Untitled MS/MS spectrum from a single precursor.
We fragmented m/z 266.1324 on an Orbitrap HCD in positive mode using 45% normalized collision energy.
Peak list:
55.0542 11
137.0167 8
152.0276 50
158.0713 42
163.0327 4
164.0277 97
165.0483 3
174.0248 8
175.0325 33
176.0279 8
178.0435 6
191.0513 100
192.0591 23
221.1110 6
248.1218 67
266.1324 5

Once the [M+H]+ adduct is accounted for, M = 266.1324 - 1.0073 = 265.1251 Da.
5 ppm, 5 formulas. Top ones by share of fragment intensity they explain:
C13H19N3OS +0.9 ppm, 100%
C12H21ClFNO2 +2.4 ppm, 79%
C11H21FNO3P +3.1 ppm, 50%
C10H20FN3O2S -3.4 ppm, 2%
C8H14F3N7 -4.4 ppm, 11%
The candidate C13H19N3OS wins on explained fragment intensity; error +0.9 ppm, RDBE 6.
Diagnostic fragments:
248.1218 C13H18N3S+, loss of water (H2O)
192.0591 C9H10N3S+, loss of C4H10O
191.0513 C9H9N3S+, loss of C4H11O
175.0325 C9H7N2S+, loss of C4H13NO
164.0277 C7H6N3S+, loss of C6H14O
152.0276 C6H6N3S+, loss of C7H14O
55.0542 C4H7+, loss of C9H13N3OS
Parts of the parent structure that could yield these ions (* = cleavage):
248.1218 *C(CNc1ncnc2ccsc12)CC(C)(C)C
192.0591 *CC(*)CNc1ncnc2ccsc12
191.0513 *CC(*)CNc1ncnc2ccsc12
164.0277 *CNc1ncnc2ccsc12
Here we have 4,4-dimethyl-1-({thieno[3,2-d]pyrimidin-4-yl}amino)pentan-2-ol, C13H19N3OS, whose SMILES is CC(C)(C)CC(O)CNc1ncnc2ccsc12.
